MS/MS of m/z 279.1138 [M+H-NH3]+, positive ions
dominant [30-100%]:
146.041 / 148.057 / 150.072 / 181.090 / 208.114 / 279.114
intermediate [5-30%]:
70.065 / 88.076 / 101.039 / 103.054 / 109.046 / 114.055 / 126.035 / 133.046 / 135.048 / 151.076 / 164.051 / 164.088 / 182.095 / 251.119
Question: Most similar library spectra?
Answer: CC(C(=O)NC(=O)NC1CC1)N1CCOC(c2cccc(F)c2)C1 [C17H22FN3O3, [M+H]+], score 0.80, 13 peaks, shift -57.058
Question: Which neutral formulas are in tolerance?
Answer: C12H20F3N3S (+0.2 ppm), C14H18FN3O3 (-0.5 ppm), C9H18F5N3O2 (+3.9 ppm), C11H19F2N3O4 (-4.4 ppm); 22 CHNOPSFCl formulas within 10 ppm
Question: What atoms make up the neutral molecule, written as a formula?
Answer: C14H18FN3O3
Question: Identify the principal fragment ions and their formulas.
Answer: 208.114 C12H15FNO+; 181.090 C10H12FNO+; 150.072 C9H9FN+
Question: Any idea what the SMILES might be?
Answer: C1COC(c2ccc(F)cc2)CN1C(C)C(=O)NC(N)=O
Question: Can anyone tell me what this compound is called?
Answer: {2-[2-(4-fluorophenyl)morpholin-4-yl]propanoyl}urea
Question: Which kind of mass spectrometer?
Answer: Bruker timsTOF Pro 2
Question: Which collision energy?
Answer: stepped 20/40/60 eV
Question: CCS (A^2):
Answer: 163.0
